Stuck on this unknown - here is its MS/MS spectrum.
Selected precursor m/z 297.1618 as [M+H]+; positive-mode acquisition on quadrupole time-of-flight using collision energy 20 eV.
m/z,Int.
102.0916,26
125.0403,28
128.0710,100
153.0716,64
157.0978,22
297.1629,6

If [M+H]+ is correct, the neutral compound is 297.1618 - 1.0073 = 296.1545 Da.
Entry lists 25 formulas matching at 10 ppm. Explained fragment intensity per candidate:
C15H21FN2O3 +3.0 ppm, 100%
C18H20N2O2 +6.9 ppm, 89%
C8H18F2N8O2 +8.3 ppm, 89%
Fragment-based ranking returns C15H21FN2O3; error = +3.0 ppm, RDBE = 6.
Identify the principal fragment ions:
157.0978 C7H13N2O2+, loss of C8H9FO
153.0716 C9H10FO+, loss of C6H12N2O2
128.0710 C6H10NO2+, loss of C9H12FNO
125.0403 C7H6FO+, loss of C8H16N2O2
102.0916 C5H12NO+, loss of C10H10FNO2
Identified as N-[(4-ethoxy-3-fluorophenyl)methyl]-2-methylmorpholine-4-carboxamide (C15H21FN2O3); SMILES: CCOc1ccc(CNC(=O)N2CCOC(C)C2)cc1F
